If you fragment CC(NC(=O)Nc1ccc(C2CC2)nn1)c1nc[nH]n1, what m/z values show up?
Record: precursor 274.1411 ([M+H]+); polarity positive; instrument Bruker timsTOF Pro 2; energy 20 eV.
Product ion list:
162.0668 (999, C8H8N3O+), 113.0828 (233, C4H9N4+), 96.0561 (104, C4H6N3+)
